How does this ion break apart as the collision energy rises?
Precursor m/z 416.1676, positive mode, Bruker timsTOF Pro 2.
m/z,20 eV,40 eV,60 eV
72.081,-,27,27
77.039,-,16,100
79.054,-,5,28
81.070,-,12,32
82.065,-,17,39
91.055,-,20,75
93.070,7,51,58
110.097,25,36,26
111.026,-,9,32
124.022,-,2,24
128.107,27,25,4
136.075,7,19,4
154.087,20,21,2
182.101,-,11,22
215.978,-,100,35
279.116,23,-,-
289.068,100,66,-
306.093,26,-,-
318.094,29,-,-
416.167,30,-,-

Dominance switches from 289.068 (C11H17N2O3S2+) to 77.039 (C6H5+) across the collision energy range.
{"adduct": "[M+H]+", "fragments": "318.094 C12H20N3O3S2+; 306.093 C11H20N3O3S2+; 289.068 C11H17N2O3S2+; 279.116 C14H19N2O2S+; 215.978 C7H6NO3S2+; 154.087 C8H12NO2+; 136.075 C8H10NO+; 128.107 C7H14NO+", "formula": "C18H29N3O4S2", "smiles": "CCN(CC)S(=O)(=O)c1ccc(CCNC(=O)N2CCC3(CCO3)CC2)s1"}
